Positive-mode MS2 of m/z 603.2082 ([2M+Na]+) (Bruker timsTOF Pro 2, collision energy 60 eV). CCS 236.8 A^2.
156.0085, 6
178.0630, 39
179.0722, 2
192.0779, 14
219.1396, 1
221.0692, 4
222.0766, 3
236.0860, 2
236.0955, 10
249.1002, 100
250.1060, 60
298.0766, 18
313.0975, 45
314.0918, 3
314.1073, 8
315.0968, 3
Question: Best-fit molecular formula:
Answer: C15H18N2O2S
Question: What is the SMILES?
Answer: CS(=O)CCNC(=O)NCc1ccc2ccccc2c1
